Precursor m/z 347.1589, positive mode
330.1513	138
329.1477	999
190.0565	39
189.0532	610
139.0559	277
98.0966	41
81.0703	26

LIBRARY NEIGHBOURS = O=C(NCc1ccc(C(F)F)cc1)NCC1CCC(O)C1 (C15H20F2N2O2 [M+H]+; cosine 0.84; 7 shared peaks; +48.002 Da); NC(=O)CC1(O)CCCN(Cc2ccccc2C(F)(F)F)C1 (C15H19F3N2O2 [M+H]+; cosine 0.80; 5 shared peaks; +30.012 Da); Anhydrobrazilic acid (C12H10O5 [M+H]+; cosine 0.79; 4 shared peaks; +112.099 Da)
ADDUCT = [M+H]+
FORMULA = C16H21F3N2O3
PRECURSOR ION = C16H22F3N2O3+
NEUTRAL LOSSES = H2O (water) to 329.1477
GROUPS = alcohol; methoxy; urea; benzene ring; trifluoromethyl
NAME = 3-[2-(1-hydroxycyclobutyl)ethyl]-1-[2,2,2-trifluoro-1-(4-methoxyphenyl)ethyl]urea
SMILES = COc1ccc(C(NC(=O)NCCC2(O)CCC2)C(F)(F)F)cc1
INSTRUMENT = Bruker timsTOF Pro 2
COLLISION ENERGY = stepped 20/40/60 eV
CCS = 177.5
